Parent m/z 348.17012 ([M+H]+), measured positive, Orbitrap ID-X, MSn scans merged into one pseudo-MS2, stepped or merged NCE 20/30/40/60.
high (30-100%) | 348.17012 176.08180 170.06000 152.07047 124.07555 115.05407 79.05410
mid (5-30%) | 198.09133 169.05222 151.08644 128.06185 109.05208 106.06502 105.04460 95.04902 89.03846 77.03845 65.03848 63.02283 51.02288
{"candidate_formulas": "C21H21N3O2 (-1.5 ppm), C11H27FN3O6P (+2.0 ppm), C13H23ClFN7O (-2.4 ppm), C14H26FN5S2 (+4.3 ppm); 23 CHNOPSFCl formulas within 5 ppm", "formula": "C21H21N3O2", "groups": "amide; benzene ring; pyridine", "smiles": "CCOc1ccc2ccccc2c1C=NNC(=O)c1ccc(CC)cn1"}
